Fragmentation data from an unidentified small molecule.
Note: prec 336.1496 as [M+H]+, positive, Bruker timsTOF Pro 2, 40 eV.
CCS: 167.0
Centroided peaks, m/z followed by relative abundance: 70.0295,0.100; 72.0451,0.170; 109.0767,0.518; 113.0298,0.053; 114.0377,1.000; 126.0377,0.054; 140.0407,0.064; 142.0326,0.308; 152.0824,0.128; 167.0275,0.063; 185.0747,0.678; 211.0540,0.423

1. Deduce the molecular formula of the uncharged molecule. C15H21N5O2S
2. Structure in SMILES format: Cc1csc(C2CN(C(=O)NCCc3ccnn3C)CCO2)n1
